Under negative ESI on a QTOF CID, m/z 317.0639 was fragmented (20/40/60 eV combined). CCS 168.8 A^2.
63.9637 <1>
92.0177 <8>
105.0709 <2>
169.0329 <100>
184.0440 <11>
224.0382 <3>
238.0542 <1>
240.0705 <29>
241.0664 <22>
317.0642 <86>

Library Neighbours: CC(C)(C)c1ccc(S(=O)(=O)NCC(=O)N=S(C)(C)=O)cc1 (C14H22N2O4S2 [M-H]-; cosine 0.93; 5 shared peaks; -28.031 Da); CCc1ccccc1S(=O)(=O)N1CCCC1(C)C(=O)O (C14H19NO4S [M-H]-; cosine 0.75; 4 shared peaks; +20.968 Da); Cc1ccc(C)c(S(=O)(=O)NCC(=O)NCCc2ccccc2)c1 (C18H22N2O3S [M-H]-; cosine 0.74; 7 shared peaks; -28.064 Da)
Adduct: [M-H]-
Formula: C12H18N2O4S2
Fragments: 224.0382 C10H10NO3S-; 184.0440 C8H10NO2S-; 169.0329 C8H9O2S-; 92.0177 C2H6NOS-
Groups: sulfonamide, benzene ring
Smiles: CCc1ccccc1S(=O)(=O)NCC(=O)N=S(C)(C)=O
Name: N-[dimethyl(oxo)-lambda6-sulfanylidene]-2-(2-ethylbenzenesulfonamido)acetamide
